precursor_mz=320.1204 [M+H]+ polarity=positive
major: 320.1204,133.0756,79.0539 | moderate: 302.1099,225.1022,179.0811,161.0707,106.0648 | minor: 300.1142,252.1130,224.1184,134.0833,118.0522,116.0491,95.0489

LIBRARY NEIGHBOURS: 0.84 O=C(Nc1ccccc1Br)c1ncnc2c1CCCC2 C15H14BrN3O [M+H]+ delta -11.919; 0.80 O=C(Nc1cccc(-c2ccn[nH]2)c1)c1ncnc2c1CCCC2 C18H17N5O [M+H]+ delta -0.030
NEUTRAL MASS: 319.1132
CANDIDATE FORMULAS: C16H15F2N3O2 (-0.3 ppm), C17H19FNO2P (-1.9 ppm), C11H13N9O3 (-3.2 ppm), C9H12F3N9O (+4.5 ppm); 27 CHNOPSFCl formulas within 5 ppm
FORMULA: C16H15F2N3O2
PRECURSOR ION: C16H16F2N3O2+
NEUTRAL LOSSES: H2O (water) to 302.1099, FH (hydrogen fluoride) to 300.1142
SMILES: O=C(Nc1cccc(OC(F)F)c1)c1ncnc2c1CCCC2
NAME: N-[3-(Difluoromethoxy)phenyl]-5,6,7,8-tetrahydroquinazoline-4-carboxamide
INSTRUMENT: Orbitrap ID-X
COLLISION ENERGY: merged NCE 20/45/60
